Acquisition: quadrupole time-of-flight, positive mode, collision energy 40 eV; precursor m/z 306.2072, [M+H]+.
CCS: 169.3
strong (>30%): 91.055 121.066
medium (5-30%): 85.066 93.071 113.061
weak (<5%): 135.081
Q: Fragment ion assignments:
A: 121.066 C8H9O+, 113.061 C6H9O2+, 93.071 C7H9+, 91.055 C7H7+, 85.066 C5H9O+
Q: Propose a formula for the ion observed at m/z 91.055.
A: C7H7+
Q: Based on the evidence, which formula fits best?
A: C18H27NO3
Q: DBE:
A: 6
Q: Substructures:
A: amide; methoxy; benzene ring
Q: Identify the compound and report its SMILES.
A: COc1ccccc1CC(NC(=O)C1CCCOC1)C(C)C
